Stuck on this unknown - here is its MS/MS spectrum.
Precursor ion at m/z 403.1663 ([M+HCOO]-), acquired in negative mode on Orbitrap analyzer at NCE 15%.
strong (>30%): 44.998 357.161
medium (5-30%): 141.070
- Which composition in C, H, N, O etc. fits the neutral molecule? C23H22N2O2
- Detected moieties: amide; lactam; benzene ring
- Suggested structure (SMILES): O=C(Cc1cccc2ccccc12)Nc1cccc(N2CCCCC2=O)c1
